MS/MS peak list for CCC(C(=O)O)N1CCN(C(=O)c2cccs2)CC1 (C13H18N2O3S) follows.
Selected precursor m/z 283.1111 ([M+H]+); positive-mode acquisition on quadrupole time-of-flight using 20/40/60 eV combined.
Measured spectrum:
82.995 <7> = C4H3S+, 110.990 <100> = C5H3OS+, 127.123 <12> = C7H15N2+, 154.033 <3> = C7H8NOS+, 180.048 <3> = C9H10NOS+, 237.106 <15> = C12H17N2OS+, 240.070 <3> = C11H14NO3S+, 283.111 <20> = C13H19N2O3S+
